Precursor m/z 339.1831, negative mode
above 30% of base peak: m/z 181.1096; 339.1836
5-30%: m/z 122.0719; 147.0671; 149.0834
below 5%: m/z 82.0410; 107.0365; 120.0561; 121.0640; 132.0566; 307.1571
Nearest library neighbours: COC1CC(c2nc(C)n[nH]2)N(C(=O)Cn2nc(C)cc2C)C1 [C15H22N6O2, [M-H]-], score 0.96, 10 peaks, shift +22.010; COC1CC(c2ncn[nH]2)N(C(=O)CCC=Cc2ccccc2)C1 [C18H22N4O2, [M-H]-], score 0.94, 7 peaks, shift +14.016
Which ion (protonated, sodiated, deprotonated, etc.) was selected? [M-H]-
Which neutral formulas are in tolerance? C12H24N10S (-0.7 ppm), C19H24N4O2 (+1.3 ppm), C19H29FO2S (+9.3 ppm); 38 CHNOPSFCl formulas within 10 ppm
Assigned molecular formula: C19H24N4O2
For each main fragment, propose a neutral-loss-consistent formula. 307.1571 C18H19N4O-; 181.1096 C8H13N4O-; 149.0834 C7H9N4-; 147.0671 C7H7N4-; 132.0566 C7H6N3-; 122.0719 C6H8N3-; 107.0365 C4H3N4-
Canonical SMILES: COC1CC(c2nc(C)n[nH]2)N(C(=O)CCC=Cc2ccccc2)C1
Instrument: Bruker timsTOF Pro 2
Collision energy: stepped 20/40/60 eV
CCS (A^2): 187.4
